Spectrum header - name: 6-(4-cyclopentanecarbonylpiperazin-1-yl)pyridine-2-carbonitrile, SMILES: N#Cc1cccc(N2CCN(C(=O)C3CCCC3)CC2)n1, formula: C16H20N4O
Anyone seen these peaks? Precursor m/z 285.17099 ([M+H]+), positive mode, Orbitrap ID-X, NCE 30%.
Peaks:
41.03845:2[C3H5+] 69.06954:100[C5H9+] 97.06450:10[C6H9O+] 146.07111:18[C8H8N3+] 189.11354:45[C10H13N4+]
